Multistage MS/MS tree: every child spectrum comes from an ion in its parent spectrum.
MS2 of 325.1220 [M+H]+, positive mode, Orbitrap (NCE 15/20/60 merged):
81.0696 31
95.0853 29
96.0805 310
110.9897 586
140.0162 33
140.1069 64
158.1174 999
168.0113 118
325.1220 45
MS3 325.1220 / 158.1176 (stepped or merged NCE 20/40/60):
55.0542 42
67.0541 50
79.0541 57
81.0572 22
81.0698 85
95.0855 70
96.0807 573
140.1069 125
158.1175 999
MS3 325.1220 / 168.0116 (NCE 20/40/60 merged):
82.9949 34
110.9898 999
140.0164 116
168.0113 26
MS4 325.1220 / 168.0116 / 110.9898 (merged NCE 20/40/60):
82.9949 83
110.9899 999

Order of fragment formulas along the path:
C15H21N2O4S+, minus C7H5NO2S gives C8H16NO2+
C15H21N2O4S+, minus C8H15NO2 gives C7H6NO2S+, minus C2H3NO gives C5H3OS+
Write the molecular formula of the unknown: C15H20N2O4S
Structure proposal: O=C(O)CCC1CCCN(C(=O)CNC(=O)c2cccs2)C1
